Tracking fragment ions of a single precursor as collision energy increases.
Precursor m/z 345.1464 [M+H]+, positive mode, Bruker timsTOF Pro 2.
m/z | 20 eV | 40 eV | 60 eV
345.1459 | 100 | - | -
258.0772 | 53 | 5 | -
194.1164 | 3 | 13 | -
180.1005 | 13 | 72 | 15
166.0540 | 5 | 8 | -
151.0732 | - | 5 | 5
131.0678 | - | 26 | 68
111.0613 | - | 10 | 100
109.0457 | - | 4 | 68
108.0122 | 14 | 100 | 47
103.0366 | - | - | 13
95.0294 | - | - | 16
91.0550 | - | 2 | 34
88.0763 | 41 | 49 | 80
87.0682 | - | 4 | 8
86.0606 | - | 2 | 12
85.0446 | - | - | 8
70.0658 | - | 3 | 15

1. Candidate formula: C13H23F3N2O3S
2. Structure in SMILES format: O=S(=O)(CCNC1CCC(C(F)(F)F)CC1)N1CCOCC1
3. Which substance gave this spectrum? N-[2-(morpholine-4-sulfonyl)ethyl]-4-(trifluoromethyl)cyclohexan-1-amine
